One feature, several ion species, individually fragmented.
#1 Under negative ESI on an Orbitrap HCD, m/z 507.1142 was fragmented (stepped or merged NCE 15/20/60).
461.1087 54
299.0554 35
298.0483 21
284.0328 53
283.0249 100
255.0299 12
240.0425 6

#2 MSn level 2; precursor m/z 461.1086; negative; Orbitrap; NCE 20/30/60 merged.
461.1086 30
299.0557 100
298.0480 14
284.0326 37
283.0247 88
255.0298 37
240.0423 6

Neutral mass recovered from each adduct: 462.1160 from 507.1142 as [M+HCOO]-; 462.1159 from 461.1086 as [M-H]-.
Formula	C22H22O11
Fragments	from the [M-H]- precursor, 299.0557 C16H11O6-, 298.0480 C16H10O6-, 284.0326 C15H8O6-, 283.0247 C15H7O6-, 255.0298 C14H7O5-
Smiles	COc1c(OC2OC(CO)C(O)C(O)C2O)cc2occ(-c3ccc(O)cc3)c(=O)c2c1O
Name	Tectoridin
Reported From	Iris domestica, Iris tectorum, Pueraria montana, among others
